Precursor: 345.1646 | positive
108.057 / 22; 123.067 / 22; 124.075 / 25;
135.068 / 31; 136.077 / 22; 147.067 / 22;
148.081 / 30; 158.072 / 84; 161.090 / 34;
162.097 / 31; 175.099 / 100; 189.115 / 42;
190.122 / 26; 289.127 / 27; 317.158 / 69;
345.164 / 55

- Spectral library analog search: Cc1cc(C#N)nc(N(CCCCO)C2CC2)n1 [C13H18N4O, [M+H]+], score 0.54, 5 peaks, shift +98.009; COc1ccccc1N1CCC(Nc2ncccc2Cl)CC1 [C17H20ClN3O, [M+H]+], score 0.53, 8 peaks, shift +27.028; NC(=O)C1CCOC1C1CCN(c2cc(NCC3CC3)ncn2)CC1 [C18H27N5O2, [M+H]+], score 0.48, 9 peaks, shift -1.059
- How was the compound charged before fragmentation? [M+H]+
- Formula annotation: C17H18F2N6
- Structural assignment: Cn1nnc2c(N3CCC(Cc4cc(F)cc(F)c4)CC3)ncnc21
- Instrument: Bruker timsTOF Pro 2
- CE: 40 eV
